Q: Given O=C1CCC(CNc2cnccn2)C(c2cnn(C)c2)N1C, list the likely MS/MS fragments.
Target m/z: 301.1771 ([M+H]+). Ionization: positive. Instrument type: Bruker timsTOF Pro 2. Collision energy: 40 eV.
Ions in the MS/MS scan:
194.130,"36" 175.086,"2" 163.087,"29" 146.072,"8" 135.093,"5" 133.077,"41" 121.077,"100" 108.057,"26" 95.061,"13" 94.065,"7" 79.028,"2"
Ion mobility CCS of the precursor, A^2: 170.3
